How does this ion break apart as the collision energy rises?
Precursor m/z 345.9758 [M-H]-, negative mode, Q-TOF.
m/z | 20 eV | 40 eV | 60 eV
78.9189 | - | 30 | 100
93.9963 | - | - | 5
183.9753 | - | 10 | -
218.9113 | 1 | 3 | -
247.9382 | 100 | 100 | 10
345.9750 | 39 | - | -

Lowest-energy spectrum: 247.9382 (C7H7BrNO2S-) on top. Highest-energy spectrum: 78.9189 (Br-) on top.
1. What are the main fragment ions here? 247.9382 C7H7BrNO2S-; 78.9189 Br-
2. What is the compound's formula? C12H14BrNO4S
3. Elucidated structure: CN(C1CC(C(=O)O)C1)S(=O)(=O)c1ccc(Br)cc1
